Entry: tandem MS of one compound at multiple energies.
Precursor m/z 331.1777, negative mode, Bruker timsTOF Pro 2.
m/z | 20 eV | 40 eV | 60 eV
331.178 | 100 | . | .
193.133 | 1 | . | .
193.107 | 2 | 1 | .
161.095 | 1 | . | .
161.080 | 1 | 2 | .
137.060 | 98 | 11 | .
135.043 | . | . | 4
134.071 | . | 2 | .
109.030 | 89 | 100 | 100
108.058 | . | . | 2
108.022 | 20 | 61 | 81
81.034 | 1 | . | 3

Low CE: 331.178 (C17H23N4O3-) most intense. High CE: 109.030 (C6H5O2-) most intense.
How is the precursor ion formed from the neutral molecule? [M-H]-
Assign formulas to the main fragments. 137.060 C8H9O2-, 109.030 C6H5O2-, 108.022 C4H2N3O-
Q: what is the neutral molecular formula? C17H24N4O3
Top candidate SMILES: C1(OC)CN(CCOc2ccccc2OCC)CC1c1c[nH]nn1
